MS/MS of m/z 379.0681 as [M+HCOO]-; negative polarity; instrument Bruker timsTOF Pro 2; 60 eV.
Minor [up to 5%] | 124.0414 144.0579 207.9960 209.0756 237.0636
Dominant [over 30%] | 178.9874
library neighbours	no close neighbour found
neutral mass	334.0696
candidate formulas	C14H14ClF3N2O2 (+0.9 ppm), C10H16ClN6O3P (-3.3 ppm), C10H10ClF3N8 (+9.0 ppm); 98 CHNOPSFCl formulas within 10 ppm
formula	C14H14ClF3N2O2
rdbe	7
smiles	CC1CN(C(=O)c2ccc(Cl)c(C(F)(F)F)c2)CC1C(N)=O
